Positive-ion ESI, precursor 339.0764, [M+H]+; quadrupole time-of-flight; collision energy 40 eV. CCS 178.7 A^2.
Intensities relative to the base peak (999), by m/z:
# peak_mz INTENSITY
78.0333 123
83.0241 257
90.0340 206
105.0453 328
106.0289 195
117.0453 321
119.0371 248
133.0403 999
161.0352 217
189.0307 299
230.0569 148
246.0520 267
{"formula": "C13H14N4O5S", "name": "N,N-dimethyl-3-[(3-methyl-1,2,4-oxadiazol-5-yl)methyl]-2-oxo-2,3-dihydro-1,3-benzoxazole-6-sulfonamide", "smiles": "Cc1noc(Cn2c(=O)oc3cc(S(=O)(=O)N(C)C)ccc32)n1"}
